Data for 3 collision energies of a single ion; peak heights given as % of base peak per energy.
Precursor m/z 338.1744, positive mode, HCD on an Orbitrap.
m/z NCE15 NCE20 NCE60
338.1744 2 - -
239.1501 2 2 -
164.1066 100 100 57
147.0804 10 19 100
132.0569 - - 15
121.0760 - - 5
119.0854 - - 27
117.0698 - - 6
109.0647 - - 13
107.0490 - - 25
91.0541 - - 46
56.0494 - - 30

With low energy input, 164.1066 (C10H14NO+) is the prominent product ion; with high energy input, 147.0804 (C10H11O+) is.
{"adduct": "[M+H]+", "fragments": "164.1066 C10H14NO+, 147.0804 C10H11O+, 132.0569 C9H8O+, 119.0854 C9H11+, 109.0647 C7H9O+, 107.0490 C7H7O+, 91.0541 C7H7+, 56.0494 C3H6N+", "formula": "C21H23NO3", "smiles": "COc1cccc(C2(NC(=O)C3CCCc4c(O)cccc43)CC2)c1"}
